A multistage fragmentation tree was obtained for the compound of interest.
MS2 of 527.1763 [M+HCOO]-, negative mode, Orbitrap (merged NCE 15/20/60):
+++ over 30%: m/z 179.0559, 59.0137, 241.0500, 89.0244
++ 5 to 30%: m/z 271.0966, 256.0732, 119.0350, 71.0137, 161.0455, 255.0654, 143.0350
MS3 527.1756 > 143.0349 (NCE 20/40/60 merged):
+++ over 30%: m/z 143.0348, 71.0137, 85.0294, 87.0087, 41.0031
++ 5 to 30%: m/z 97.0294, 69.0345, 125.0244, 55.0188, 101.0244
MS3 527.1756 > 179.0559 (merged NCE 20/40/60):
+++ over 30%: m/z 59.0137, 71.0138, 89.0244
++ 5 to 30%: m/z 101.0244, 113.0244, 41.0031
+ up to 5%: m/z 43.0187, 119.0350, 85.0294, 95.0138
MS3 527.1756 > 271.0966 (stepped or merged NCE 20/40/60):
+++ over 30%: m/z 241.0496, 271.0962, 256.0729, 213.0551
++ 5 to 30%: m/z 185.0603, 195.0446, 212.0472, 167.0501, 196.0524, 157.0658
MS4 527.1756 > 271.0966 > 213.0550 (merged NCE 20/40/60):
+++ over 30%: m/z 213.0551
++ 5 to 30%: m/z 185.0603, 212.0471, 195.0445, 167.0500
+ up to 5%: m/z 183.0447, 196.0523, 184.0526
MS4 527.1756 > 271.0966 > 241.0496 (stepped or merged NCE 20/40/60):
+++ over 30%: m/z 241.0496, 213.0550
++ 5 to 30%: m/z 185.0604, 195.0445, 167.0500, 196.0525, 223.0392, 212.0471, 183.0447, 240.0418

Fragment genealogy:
C24H31O13- -(C18H24O9)-> C6H7O4-
C24H31O13- -(C18H20O7)-> C6H11O6-
C24H31O13- -(C8H16O9)-> C16H15O4- -(C3H6O)-> C13H9O3-
C24H31O13- -(C8H16O9)-> C16H15O4- -(C2H6)-> C14H9O4-
Formula: C23H30O11
Class: Phenylpropanoids and polyketides > Stilbenes > Stilbene glycosides
Smiles: COc1cc(C(CO)C(OC2OC(CO)C(O)C(O)C2O)c2ccc(O)c(OC)c2)ccc1O
